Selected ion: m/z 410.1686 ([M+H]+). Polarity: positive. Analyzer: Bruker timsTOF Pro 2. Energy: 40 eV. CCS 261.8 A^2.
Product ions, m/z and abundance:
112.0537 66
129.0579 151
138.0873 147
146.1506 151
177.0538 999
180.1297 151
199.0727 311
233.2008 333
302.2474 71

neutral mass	409.1613
formula	C20H22F3N3O3
groups	urea; benzene ring; trifluoromethyl
name	1-[5-(oxan-4-yl)-1,2-oxazol-3-yl]-3-({1-[4-(trifluoromethyl)phenyl]cyclopropyl}methyl)urea
smiles	O=C(NCC1(c2ccc(C(F)(F)F)cc2)CC1)Nc1cc(C2CCOCC2)on1
